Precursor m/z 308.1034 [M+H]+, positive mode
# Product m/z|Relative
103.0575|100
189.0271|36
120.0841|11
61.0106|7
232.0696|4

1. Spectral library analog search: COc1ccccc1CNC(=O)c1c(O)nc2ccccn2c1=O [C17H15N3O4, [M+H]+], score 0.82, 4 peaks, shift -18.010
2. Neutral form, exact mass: 307.0966
3. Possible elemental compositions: C11H18ClF4NO2 (-0.3 ppm), C12H16F3N3OS (-1.6 ppm), C14H17ClF3NO (+3.4 ppm); 23 CHNOPSFCl formulas within 5 ppm
4. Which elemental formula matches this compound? C12H16F3N3OS
5. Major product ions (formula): 232.0696 C9H9F3N3O+, 189.0271 C7H4F3N2O+, 120.0841 C5H14NS+, 103.0575 C5H11S+, 61.0106 C2H5S+
6. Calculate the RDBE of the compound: 5
7. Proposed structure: c1cnc(NC(=O)NCCSC(C)C)cc1C(F)(F)F
8. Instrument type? Orbitrap ID-X
9. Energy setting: NCE 20
